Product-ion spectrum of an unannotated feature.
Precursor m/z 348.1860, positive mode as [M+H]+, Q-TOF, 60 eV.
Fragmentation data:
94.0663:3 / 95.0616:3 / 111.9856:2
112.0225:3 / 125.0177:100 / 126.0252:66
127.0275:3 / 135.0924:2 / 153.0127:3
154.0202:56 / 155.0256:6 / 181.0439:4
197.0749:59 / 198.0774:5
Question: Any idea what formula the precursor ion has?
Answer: C17H26N5OS+
Question: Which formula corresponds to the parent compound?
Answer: C17H25N5OS
Question: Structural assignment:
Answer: Cc1nc(CC(C)C)c(NC(=O)N2CCC(c3cnn(C)c3)C2)s1
